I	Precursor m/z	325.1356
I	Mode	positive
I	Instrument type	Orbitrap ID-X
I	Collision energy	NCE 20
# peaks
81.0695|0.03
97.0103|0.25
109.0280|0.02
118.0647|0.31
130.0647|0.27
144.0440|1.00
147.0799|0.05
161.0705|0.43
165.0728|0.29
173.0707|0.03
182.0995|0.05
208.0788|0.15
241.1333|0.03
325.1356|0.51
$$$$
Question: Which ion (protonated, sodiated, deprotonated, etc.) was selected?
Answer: [M+H]+
Question: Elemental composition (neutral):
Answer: C19H20N2OS
Question: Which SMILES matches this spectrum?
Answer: O=C(NCC1(c2ccsc2)CCCC1)c1cc2ccccc2[nH]1
